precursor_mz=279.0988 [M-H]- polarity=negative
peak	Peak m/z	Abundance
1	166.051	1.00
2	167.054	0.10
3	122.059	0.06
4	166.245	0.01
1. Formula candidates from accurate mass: C9H12F4N6 (+0.4 ppm), C13H16N2O5 (+0.6 ppm), C19H14F2 (-1.0 ppm), C10H17FN2O6 (-3.5 ppm), C11H21O6P (-5.4 ppm); 25 CHNOPSFCl formulas within 10 ppm
2. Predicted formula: C13H16N2O5
3. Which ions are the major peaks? 122.059 C7H8NO-
4. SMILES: CCOc1ccc(C(=O)N2CCOCC2C(=O)O)cn1
5. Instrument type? Bruker timsTOF Pro 2
6. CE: 20 eV
7. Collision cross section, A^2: 180.1
